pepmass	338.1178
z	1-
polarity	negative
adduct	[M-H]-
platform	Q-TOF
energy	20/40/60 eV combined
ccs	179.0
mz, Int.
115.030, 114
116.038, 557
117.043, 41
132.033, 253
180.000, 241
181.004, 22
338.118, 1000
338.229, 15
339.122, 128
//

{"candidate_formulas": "C15H21N3O4S (-0.6 ppm), C17H23Cl2N3 (-5.4 ppm), C15H18FN3O5 (+6.0 ppm); 62 CHNOPSFCl formulas within 10 ppm", "formula": "C15H21N3O4S", "fragments": "180.000 C7H4N2O2S-, 116.038 C7H4N2-, 115.030 C7H3N2-", "smiles": "c1ccnc2[nH]cc(S(=O)(=O)N3CC(COC)OC(C)(C)C3)c12"}
